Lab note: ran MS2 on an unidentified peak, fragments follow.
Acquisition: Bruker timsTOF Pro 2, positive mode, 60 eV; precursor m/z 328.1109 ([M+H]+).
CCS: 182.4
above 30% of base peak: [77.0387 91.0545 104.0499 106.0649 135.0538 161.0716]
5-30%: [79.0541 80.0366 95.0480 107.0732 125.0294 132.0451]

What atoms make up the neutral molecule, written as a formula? C17H17N3O2S
Structure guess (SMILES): s1c(C)c(CC)c2c(=O)[nH]c(-c3cccc(C(=O)NC)c3)nc12
